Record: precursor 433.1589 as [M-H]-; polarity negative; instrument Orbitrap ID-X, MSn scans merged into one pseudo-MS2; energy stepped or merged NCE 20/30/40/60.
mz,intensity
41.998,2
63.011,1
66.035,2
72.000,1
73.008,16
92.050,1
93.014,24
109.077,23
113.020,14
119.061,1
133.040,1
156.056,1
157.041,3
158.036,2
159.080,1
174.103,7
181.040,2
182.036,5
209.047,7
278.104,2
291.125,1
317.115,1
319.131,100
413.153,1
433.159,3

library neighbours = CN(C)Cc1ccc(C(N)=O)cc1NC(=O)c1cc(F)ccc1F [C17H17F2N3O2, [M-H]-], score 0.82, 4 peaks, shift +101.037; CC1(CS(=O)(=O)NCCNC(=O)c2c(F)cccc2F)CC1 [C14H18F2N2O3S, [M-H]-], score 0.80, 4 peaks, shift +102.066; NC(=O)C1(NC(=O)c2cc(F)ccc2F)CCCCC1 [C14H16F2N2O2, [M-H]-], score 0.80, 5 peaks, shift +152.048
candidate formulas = C23H28FO5P (+0.8 ppm), C23H20F2N6O (-1.1 ppm), C25H23F5O (-1.7 ppm), C24H31ClO3S (-4.8 ppm); 99 CHNOPSFCl formulas within 5 ppm
formula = C23H20F2N6O
fragments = 319.131 C17H15N6O-, 109.077 C6H9N2-, 93.014 C6H2F-
diagnostic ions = 41.998 = cyanate
smiles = Cc1nn(-c2ccc(Nc3ccc(NC(=O)c4c(F)cccc4F)cc3)nn2)c(C)c1C
